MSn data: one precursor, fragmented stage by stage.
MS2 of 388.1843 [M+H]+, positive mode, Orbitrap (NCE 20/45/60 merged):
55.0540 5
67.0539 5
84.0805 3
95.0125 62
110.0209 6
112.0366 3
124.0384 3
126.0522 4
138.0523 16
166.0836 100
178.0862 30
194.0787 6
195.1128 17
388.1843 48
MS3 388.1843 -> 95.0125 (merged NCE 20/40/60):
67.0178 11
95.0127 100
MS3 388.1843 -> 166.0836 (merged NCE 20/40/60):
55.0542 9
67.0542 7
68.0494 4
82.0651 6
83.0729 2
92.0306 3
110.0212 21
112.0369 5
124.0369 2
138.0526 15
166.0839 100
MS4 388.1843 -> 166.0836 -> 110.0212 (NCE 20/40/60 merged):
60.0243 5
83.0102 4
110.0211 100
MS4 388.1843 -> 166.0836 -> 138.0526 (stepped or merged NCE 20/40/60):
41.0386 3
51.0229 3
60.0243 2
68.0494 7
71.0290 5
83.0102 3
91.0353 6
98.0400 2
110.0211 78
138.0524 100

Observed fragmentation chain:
C18H25F3N3O3+ -(C13H22F3N3O)-> C5H3O2+
C18H25F3N3O3+ -(C11H14N2O3)-> C7H11F3N+ -(C4H8)-> C3H3F3N+
C18H25F3N3O3+ -(C11H14N2O3)-> C7H11F3N+ -(C2H4)-> C5H7F3N+
Formula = C18H24F3N3O3
Smiles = O=C(NC1CCN(C(=O)c2ccoc2)CC1)C1CCCN(CC(F)(F)F)C1
